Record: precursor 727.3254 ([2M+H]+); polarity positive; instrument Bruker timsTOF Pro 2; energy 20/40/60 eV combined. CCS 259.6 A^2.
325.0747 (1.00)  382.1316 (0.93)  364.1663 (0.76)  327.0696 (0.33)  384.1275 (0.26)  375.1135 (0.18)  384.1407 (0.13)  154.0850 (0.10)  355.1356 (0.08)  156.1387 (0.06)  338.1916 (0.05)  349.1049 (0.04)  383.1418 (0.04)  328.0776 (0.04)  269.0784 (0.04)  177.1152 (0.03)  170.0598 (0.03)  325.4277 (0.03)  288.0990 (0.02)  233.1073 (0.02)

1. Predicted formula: C21H21N3O3
2. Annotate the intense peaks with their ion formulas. 364.1663 C21H22N3O3+; 154.0850 C8H12NO2+
3. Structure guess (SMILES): CC(=O)N1CCCC(C(=O)Nc2ccc(-c3nc4ccccc4o3)cc2)C1
